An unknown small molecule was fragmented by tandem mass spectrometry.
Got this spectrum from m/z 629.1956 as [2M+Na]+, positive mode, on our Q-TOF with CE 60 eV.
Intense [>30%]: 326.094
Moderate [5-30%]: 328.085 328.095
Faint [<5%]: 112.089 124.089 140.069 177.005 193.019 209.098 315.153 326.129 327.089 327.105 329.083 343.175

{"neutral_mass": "303.1026", "precursor_ion": "C34H36Cl2N2NaO4+", "formula": "C17H18ClNO2", "smiles": "CC(NC(=O)c1ccccc1Cl)C(O)Cc1ccccc1"}
